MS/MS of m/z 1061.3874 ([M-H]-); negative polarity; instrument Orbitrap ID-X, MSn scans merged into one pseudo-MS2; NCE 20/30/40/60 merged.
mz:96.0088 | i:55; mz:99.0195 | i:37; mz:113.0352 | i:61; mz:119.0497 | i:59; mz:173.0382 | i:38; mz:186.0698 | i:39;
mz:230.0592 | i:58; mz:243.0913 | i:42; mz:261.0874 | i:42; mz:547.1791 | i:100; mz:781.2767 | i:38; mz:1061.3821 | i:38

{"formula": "C49H62N10O13S2", "fragments": "113.0352 C4H5N2O2-, 96.0088 C4H2NO2-", "class": "Carboxylic acids and derivatives / Amino acids, peptides, and analogues", "smiles": "CSCCC(NC(=O)C(Cc1ccc(O)cc1)NC(=O)C(N)CC(=O)O)C(=O)NCC(=O)NC(Cc1c[nH]c2ccccc12)C(=O)NC(CCSC)C(=O)NC(CC(=O)O)C(=O)NC(Cc1ccccc1)C(N)=O"}
